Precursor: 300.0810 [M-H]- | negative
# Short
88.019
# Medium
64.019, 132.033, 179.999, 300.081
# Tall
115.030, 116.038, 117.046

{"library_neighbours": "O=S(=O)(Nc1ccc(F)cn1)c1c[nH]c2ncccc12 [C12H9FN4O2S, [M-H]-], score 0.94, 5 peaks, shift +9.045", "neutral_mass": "301.0885", "formula": "C15H15N3O2S", "fragments": "179.999 C7H4N2O2S-; 117.046 C7H5N2-; 116.038 C7H4N2-; 115.030 C7H3N2-", "smiles": "Cc1ccc(C)c(NS(=O)(=O)c2c[nH]c3ncccc23)c1", "instrument": "Orbitrap ID-X, MSn scans merged into one pseudo-MS2", "collision_energy": "stepped or merged NCE 20/30/40/60"}
